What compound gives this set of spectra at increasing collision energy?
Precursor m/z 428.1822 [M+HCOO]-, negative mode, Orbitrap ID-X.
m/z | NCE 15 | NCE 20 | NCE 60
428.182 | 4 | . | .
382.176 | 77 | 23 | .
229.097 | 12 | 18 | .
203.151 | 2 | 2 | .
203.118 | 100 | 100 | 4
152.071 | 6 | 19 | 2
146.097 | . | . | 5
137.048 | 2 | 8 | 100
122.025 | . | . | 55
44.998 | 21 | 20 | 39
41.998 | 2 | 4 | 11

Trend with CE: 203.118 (C12H15N2O-) dominant early, 137.048 (C7H7NO2-) dominant late.
1. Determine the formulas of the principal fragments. 382.176 C21H24N3O4-, 229.097 C13H13N2O2-, 203.118 C12H15N2O-, 152.071 C8H10NO2-, 137.048 C7H7NO2-, 122.025 C6H4NO2-, 41.998 CNO-
2. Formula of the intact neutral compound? C21H25N3O4
3. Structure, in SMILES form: COc1ccc(NC(=O)NCC2CC(=O)N(c3ccc(C)cc3)C2)cc1OC
